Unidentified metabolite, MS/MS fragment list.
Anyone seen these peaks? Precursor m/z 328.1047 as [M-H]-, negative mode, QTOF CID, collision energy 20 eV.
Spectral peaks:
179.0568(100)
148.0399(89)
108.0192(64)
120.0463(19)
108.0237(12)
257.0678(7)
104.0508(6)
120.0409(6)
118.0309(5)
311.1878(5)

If [M-H]- is correct, the neutral compound is 328.1047 + 1.0073 = 329.1120 Da.
Accurate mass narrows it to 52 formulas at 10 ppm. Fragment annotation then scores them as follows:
C15H15N5O4 -1.3 ppm, 98%
C10H16ClN9O2 +1.3 ppm, 98%
C13H14F3N5O2 +6.1 ppm, 98%
Parsimony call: C15H15N5O4 (-1.3 ppm, RDBE 11) beats C10H16ClN9O2, which covers the fragments equally but needs more heteroatom kinds.
Reading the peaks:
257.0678 C12H9N4O3-, loss of C3H5NO
179.0568 C7H7N4O2-, loss of C8H7NO2
148.0399 C8H6NO2-, loss of C7H8N4O2
120.0463 C7H6NO-, loss of C8H8N4O3
118.0309 C7H4NO-, loss of C8H10N4O3
108.0192 C4H2N3O-, loss of C11H12N2O3
104.0508 C7H6N-, loss of C8H8N4O4
Product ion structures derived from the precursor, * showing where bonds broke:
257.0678 *n1ccc(NC(=O)Cn2c(=O)oc3ccccc32)n1
179.0568 *C(=O)Nc1ccn(CCC(N)=O)n1
148.0399 *Cn1c(=O)oc2ccccc21
108.0192 *C(=O)Nc1ccn(*)n1
Name: 3-{3-[2-(2-oxo-2,3-dihydro-1,3-benzoxazol-3-yl)acetamido]-1H-pyrazol-1-yl}propanamide; Formula: C15H15N5O4; SMILES: NC(=O)CCn1ccc(NC(=O)Cn2c(=O)oc3ccccc32)n1
